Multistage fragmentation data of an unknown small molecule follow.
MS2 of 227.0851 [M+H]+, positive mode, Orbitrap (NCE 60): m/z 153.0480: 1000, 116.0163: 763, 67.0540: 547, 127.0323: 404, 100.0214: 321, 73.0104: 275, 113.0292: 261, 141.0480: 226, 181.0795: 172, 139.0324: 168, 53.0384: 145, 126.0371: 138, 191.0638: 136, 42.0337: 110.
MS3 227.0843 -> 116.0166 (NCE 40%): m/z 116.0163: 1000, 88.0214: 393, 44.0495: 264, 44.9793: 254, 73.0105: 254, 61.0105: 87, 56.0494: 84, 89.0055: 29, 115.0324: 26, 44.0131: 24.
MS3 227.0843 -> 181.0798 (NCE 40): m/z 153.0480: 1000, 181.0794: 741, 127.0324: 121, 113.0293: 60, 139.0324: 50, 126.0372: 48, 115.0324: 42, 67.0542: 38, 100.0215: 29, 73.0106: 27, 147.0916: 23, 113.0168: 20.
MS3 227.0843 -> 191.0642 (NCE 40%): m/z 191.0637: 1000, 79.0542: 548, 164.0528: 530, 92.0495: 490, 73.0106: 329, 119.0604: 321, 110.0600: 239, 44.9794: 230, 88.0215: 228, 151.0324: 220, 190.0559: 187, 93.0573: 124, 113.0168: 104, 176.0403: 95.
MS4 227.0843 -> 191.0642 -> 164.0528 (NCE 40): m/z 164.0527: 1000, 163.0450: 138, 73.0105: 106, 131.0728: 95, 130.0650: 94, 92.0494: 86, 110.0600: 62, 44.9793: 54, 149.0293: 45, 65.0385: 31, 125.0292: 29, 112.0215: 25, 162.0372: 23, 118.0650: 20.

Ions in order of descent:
C10H15N2O2S+ -(CH2O2)-> C9H13N2S+
C10H15N2O2S+ -(H4O2)-> C10H11N2S+ -(CHN)-> C9H10NS+
{"formula": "C10H14N2O2S", "smiles": "Cc1csc(N2CCCC(C(=O)O)C2)n1"}
